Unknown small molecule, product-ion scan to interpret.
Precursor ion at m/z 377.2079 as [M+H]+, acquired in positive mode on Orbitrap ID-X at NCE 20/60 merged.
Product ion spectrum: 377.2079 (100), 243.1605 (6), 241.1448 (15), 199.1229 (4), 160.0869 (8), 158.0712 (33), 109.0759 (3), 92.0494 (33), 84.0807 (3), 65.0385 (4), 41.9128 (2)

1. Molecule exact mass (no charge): 376.2012
2. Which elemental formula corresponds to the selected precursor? C21H25N6O+
3. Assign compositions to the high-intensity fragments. 241.1448 C14H17N4+, 158.0712 C9H8N3+, 92.0494 C6H6N+
4. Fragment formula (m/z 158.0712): C9H8N3+
5. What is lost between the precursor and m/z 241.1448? C7H8N2O
6. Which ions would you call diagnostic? 84.0807 = tetrahydropyridinium (piperidine type)
7. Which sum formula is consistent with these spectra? C21H24N6O
8. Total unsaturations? 13
9. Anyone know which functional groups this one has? amide; aniline nitrogen; pyridine; piperidine; pyrimidine
10. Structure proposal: C1CCCN(c2nc(C(=O)NCc3cccnc3)nc3nc(C)cc(C)c23)C1
11. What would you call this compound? 5,7-DIMETHYL-4-(PIPERIDIN-1-YL)-N-[(PYRIDIN-3-YL)METHYL]PYRIDO[2,3-D]PYRIMIDINE-2-CARBOXAMIDE
